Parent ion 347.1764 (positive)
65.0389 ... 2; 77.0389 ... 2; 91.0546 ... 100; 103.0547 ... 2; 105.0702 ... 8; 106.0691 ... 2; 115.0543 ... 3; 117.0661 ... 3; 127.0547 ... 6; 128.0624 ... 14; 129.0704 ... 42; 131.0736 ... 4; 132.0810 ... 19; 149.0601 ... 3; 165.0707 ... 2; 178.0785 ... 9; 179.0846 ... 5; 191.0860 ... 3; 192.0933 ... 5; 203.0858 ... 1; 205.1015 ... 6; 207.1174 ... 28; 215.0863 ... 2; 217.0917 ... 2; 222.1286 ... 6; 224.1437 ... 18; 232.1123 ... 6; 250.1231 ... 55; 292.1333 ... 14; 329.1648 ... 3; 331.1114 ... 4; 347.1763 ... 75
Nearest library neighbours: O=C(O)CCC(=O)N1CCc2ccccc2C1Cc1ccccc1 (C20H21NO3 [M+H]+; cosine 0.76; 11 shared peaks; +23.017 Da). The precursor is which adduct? [M+H]+. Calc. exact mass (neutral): 346.1681. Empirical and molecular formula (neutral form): C22H22N2O2. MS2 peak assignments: 250.1231 C17H16NO+; 129.0704 C10H9+; 91.0546 C7H7+. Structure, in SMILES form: C#CCNC(=O)CC(=O)N1CCc2ccccc2C1Cc1ccccc1. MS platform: Bruker timsTOF Pro 2. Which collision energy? 20/40/60 eV combined. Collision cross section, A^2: 179.7.
